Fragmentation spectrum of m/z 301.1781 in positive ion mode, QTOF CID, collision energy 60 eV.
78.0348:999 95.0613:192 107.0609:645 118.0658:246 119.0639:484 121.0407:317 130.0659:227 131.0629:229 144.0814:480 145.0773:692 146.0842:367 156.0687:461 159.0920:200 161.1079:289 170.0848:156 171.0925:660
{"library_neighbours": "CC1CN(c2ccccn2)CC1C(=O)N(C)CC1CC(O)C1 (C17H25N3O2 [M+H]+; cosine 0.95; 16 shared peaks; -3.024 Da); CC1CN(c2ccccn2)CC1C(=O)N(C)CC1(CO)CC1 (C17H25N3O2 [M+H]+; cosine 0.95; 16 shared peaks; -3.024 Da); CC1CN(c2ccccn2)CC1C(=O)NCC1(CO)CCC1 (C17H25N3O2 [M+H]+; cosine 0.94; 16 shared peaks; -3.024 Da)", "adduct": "[M+H]+", "formula": "C15H20N6O", "fragments": "171.0925 C11H11N2+, 161.1079 C10H13N2+, 156.0687 C10H8N2+, 146.0842 C9H10N2+, 145.0773 C9H9N2+, 144.0814 C10H10N+, 107.0609 C6H7N2+, 78.0348 C5H4N+", "smiles": "CC1CN(c2ccccn2)CC1C(=O)N(C)Cc1nnc[nH]1"}
